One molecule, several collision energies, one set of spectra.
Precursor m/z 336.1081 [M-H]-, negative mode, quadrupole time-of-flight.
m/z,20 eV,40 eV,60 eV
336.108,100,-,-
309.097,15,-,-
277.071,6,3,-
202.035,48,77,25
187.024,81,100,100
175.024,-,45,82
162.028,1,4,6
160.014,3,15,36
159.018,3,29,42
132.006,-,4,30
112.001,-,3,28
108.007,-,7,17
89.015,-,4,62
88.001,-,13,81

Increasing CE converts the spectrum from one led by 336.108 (C15H13F3N5O-) to one led by 187.024 (C6H2F3N4-).
Can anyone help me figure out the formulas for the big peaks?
202.035 C6H3F3N5-; 187.024 C6H2F3N4-
Top-ranked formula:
C15H14F3N5O
Please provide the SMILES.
COCc1ccccc1CNc1ccc2nnc(C(F)(F)F)n2n1
Can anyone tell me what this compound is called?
N-{[2-(methoxymethyl)phenyl]methyl}-3-(trifluoromethyl)-[1,2,4]triazolo[4,3-b]pyridazin-6-amine
